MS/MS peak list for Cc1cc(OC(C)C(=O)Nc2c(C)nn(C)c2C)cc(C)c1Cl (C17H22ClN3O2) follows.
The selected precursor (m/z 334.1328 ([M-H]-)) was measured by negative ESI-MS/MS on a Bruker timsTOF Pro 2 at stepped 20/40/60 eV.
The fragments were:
155.027:0.63 C8H8ClO-
247.088:0.06
262.112:1.00 C14H17ClN3-
334.133:0.03 C17H21ClN3O2-
